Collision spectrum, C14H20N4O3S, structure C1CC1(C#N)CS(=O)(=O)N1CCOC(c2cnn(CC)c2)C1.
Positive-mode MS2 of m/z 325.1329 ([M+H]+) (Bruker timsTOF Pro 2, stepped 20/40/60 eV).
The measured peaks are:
M/Z Abund assignment
80.0504 4 C5H6N+
94.0654 3 C6H8N+
95.0611 3 C5H7N2+
97.0399 4 C4H5N2O+
97.0766 22 C5H9N2+
109.0767 6 C6H9N2+
121.0765 3 C7H9N2+
123.0924 13 C7H11N2+
125.0718 18 C6H9N2O+
137.0947 5
137.1087 3 C8H13N2+
139.0867 5 C7H11N2O+
150.1026 17 C8H12N3+
165.1033 10 C9H13N2O+
180.1122 4 C9H14N3O+
181.1219 47
187.0529 4 C7H11N2O2S+
229.0648 9 C9H13N2O3S+
261.1713 17
325.1337 100 C14H21N4O3S+
CCS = 173.9
